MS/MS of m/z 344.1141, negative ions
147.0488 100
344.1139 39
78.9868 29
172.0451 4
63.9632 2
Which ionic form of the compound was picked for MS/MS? [M-H]-
Monoisotopic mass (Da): 345.1210
Candidate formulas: C16H21F2NO3S (+1.0 ppm), C15H20FNO7 (-2.9 ppm), C12H20F4N3O2P (-4.5 ppm), C11H16FN7O5 (+4.9 ppm); 67 CHNOPSFCl formulas within 10 ppm
Assigned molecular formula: C16H21F2NO3S
Which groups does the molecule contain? amide; sulfone; benzene ring; aryl fluoride
Any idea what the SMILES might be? CCC(NC(=O)CS(=O)(=O)C1CCCC1)c1cc(F)ccc1F
MS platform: Bruker timsTOF Pro 2
Energy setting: 20 eV
Collision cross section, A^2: 178.3
